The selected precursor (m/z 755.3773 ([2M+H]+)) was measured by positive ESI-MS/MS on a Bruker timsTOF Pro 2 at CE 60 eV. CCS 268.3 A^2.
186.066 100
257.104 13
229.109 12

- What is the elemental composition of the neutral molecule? C21H23N5O2
- Give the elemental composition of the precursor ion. C42H47N10O4+
- Rings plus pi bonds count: 13
- Name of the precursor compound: N-(2,3-dimethylphenyl)-2-(N-methyl-1-{4-[(1H-1,2,4-triazol-1-yl)methyl]phenyl}formamido)acetamide
- SMILES: Cc1cccc(NC(=O)CN(C)C(=O)c2ccc(Cn3cncn3)cc2)c1C
